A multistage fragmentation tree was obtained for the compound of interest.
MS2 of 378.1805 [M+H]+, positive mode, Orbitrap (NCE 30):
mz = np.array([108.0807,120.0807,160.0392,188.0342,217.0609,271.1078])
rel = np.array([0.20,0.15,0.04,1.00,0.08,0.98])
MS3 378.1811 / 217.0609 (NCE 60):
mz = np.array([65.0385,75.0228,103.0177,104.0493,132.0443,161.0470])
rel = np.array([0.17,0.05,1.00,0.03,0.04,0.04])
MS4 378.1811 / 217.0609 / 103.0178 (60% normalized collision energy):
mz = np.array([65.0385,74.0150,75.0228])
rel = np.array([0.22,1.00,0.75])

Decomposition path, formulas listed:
C22H24N3O3+, minus C11H15N gives C11H9N2O3+, minus C4H6N2O2 gives C7H3O+
{"formula": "C22H23N3O3", "smiles": "CN1C(=O)c2ccc(C(=O)N3CCC(N(C)c4ccccc4)CC3)cc2C1=O"}
